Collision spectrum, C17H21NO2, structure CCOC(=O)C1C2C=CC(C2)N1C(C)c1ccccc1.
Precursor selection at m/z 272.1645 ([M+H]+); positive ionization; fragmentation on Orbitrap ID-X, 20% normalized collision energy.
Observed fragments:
102.055	22
105.070	100
206.118	13
